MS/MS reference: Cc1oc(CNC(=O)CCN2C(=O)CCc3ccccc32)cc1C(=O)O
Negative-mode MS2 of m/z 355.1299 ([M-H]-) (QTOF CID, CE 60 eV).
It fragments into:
below 5% | 80.027
5-30% | 116.051 / 116.048
above 30% of base peak | 146.061 / 144.046
Ion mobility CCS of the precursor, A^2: 199.5
